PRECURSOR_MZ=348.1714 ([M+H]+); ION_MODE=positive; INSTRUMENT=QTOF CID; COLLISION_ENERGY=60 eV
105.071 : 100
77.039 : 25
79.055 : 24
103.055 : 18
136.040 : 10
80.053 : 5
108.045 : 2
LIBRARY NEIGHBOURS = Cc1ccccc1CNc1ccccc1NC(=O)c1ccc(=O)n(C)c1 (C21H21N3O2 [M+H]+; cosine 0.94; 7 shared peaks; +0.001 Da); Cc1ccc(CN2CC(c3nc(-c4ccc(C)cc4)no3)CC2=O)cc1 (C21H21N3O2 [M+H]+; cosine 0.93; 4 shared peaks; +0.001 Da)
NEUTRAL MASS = 347.1634
FORMULA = C21H21N3O2
FRAGMENTS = 136.040 C7H6NO2+, 105.071 C8H9+, 103.055 C8H7+, 79.055 C6H7+, 77.039 C6H5+
DIAGNOSTIC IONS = 77.039 = phenyl
SMILES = Cc1ccccc1CNc1ccccc1NC(=O)c1c[nH]c(=O)cc1C
